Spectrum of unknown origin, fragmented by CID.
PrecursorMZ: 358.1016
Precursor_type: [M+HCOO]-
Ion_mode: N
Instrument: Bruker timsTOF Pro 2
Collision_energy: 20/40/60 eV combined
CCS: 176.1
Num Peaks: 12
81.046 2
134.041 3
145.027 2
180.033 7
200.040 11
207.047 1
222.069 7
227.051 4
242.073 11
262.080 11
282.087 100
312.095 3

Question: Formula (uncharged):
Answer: C14H14F3N3O2
Question: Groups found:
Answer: amide; alcohol; benzene ring; pyrazole; trifluoromethyl
Question: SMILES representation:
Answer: OCC(NC(=O)c1cnn(C)c1)c1ccccc1C(F)(F)F
